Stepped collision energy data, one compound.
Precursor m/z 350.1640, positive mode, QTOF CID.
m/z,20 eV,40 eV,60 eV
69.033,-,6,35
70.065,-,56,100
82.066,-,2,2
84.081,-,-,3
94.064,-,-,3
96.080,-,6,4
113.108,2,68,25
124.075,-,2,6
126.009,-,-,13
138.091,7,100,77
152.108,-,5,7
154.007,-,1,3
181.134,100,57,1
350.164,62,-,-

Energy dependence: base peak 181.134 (C10H17N2O+) at low CE -> 70.065 (C4H8N+) at high CE.
What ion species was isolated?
[M+H]+
Assign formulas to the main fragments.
181.134 C10H17N2O+; 138.091 C8H12NO+; 126.009 C6H5ClN+; 113.108 C6H13N2+; 70.065 C4H8N+; 69.033 C4H5O+
Which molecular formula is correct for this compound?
C18H24ClN3O2
Predicted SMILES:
O=C(CCN1CCC(NC(=O)C2CC2)CC1)Nc1ccc(Cl)cc1
